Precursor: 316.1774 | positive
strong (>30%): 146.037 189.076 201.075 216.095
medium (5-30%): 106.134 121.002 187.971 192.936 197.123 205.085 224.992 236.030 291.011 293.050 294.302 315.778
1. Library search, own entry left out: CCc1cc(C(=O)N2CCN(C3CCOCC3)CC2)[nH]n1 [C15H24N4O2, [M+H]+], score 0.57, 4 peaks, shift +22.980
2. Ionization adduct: [M+H]+
3. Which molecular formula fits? C16H21N5O2
4. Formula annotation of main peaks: 201.075 C10H9N4O+; 189.076 C9H9N4O+
5. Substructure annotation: alcohol, tertiary amine, pyridine, piperazine, pyrimidine
6. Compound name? 8-[4-(2-hydroxycyclopentyl)piperazin-1-yl]-3H,4H-pyrido[3,4-d]pyrimidin-4-one
7. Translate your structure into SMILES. O=c1[nH]cnc2c(N3CCN(C4CCCC4O)CC3)nccc12
8. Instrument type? Bruker timsTOF Pro 2
9. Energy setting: 40 eV
10. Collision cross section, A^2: 256.2
